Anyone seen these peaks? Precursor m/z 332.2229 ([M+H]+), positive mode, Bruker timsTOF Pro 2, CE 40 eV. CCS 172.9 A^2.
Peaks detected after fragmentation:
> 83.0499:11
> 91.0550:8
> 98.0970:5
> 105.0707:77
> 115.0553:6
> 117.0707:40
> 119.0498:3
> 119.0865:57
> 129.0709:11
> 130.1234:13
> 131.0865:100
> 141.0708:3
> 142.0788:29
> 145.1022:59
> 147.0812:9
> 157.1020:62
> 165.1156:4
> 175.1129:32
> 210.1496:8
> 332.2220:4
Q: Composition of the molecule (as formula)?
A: C20H29NO3
Q: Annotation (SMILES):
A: COCC1(C)CCN(C(=O)C2(c3ccccc3C)CCOCC2)C1
